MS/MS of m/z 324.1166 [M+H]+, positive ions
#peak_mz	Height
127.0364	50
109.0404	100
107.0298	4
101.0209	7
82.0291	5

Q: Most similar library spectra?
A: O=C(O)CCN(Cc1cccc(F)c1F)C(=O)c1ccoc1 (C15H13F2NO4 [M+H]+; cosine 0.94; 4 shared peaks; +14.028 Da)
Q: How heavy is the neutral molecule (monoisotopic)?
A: 323.1081
Q: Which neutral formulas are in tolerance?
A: C7H17ClF3N7O2 (+2.7 ppm), C15H15F2N3O3 (+3.6 ppm), C12H19F2N3O3S (-6.8 ppm), C14H23ClFNO2S (-8.9 ppm); 54 CHNOPSFCl formulas within 10 ppm
Q: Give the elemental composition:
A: C15H15F2N3O3
Q: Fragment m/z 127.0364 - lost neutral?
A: C8H11N3O3
Q: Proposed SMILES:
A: Cn1cc(C(=O)N(CCC(=O)O)Cc2ccc(F)c(F)c2)cn1
Q: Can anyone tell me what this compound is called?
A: 3-{N-[(3,4-difluorophenyl)methyl]-1-(1-methyl-1H-pyrazol-4-yl)formamido}propanoic acid
Q: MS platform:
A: Bruker timsTOF Pro 2
Q: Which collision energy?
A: 60 eV
Q: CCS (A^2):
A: 171.9
